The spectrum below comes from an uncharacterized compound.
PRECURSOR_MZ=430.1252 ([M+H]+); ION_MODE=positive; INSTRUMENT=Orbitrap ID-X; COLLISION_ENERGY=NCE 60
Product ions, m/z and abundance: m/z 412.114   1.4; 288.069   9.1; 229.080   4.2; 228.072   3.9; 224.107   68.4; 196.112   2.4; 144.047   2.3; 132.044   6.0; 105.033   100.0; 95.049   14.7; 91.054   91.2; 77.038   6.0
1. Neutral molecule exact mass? 429.1181
2. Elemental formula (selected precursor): C21H24N3O3S2+
3. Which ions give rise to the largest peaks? 288.069 C15H14NO3S+; 229.080 C13H13N2S+; 105.033 C7H5O+; 91.054 C7H7+; 77.038 C6H5+
4. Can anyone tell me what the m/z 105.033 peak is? C7H5O+
5. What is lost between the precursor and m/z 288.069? C6H10N2S
6. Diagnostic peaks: 105.033 = benzoyl; 91.054 = benzyl/tropylium; 77.038 = phenyl
7. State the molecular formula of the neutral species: C21H23N3O3S2
8. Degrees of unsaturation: 12
9. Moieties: amide; sulfonamide; benzene ring; thiazole
10. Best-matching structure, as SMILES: CC(C)c1csc(NC(=O)c2ccc(S(=O)(=O)N(C)Cc3ccccc3)cc2)n1
